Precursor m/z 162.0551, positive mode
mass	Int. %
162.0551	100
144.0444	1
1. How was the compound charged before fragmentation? [M+H]+
2. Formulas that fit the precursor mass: C9H7NO2 (+0.9 ppm)
3. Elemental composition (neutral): C9H7NO2
4. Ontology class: Organoheterocyclic compounds > Isoquinolines and derivatives
5. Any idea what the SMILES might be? O=c1[nH]ccc2c(O)cccc12
6. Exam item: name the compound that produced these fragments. 1,5-isoquinolinediol
7. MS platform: Orbitrap ID-X
8. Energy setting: NCE 20
